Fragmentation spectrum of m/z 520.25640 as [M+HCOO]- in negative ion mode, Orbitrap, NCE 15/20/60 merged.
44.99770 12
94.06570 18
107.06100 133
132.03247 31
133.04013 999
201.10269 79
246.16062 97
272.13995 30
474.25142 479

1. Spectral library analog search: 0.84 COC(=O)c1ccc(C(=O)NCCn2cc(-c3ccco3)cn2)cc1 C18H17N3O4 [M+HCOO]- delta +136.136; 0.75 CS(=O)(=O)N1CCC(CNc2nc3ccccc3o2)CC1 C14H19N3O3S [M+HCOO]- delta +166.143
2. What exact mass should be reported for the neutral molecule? 475.2583
3. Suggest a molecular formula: C27H33N5O3
4. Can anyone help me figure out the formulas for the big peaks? 474.25142 C27H32N5O3-, 246.16062 C14H20N3O-, 201.10269 C12H13N2O-, 133.04013 C7H5N2O-, 107.06100 C6H7N2-
5. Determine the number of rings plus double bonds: 14
6. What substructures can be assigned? amide; tertiary amine; benzene ring; piperidine
7. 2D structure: c1cccc2nc(N3CCC(C(=O)Nc4cccc(NC(=O)CN5CCCCCC5)c4)CC3)oc12
